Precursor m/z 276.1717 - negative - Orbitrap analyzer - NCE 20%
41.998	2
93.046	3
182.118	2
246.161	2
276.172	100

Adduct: [M-H]-
Formula: C15H23N3O2
Smiles: Cc1nnccc1C(=O)NC1(CO)CCCCCCC1
